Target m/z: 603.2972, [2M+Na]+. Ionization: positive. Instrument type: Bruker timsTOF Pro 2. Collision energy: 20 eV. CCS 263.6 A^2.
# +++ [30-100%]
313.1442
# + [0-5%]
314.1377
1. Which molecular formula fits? C15H19FN4O
2. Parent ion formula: C30H38F2N8NaO2+
